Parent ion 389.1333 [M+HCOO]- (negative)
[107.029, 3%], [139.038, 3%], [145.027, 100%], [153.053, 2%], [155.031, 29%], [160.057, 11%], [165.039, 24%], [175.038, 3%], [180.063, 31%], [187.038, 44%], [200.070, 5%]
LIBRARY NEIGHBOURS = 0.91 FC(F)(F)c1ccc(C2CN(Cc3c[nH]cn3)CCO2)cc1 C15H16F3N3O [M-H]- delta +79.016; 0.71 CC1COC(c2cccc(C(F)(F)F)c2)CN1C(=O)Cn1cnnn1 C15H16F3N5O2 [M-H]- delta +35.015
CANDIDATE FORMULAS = C16H19F3N2O3 (+0.9 ppm), C11H20ClF3N6O (+3.4 ppm), C12H26FN2O4PS (+4.7 ppm), C14H21FN4O3S (+9.5 ppm); 70 CHNOPSFCl formulas within 10 ppm
FORMULA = C16H19F3N2O3
FRAGMENTS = 187.038 C9H6F3O-; 180.063 C10H8F2N-; 165.039 C9H5F2N-; 155.031 C8H5F2O-; 145.027 C7H4F3-
SMILES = O=C(NC1CCOC1)N1CCOC(c2ccc(C(F)(F)F)cc2)C1
NAME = N-(oxolan-3-yl)-2-[4-(trifluoromethyl)phenyl]morpholine-4-carboxamide
INSTRUMENT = Bruker timsTOF Pro 2
COLLISION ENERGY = 60 eV
CCS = 188.7
